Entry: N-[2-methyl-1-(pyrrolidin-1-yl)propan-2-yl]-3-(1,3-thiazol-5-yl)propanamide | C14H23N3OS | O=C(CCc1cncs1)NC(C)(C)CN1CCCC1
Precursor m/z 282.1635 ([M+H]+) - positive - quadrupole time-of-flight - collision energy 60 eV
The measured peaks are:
#mass/charge I(rel) Ion
96.081 0.65 C6H10N+
98.006 1.00 C4H4NS+
99.014 0.31 C4H5NS+
110.097 0.25 C7H12N+
111.105 0.26 C7H13N+
112.022 0.27 C5H6NS+
126.128 0.19 C8H16N+
140.017 0.19 C6H6NOS+
CCS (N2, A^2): 161.4
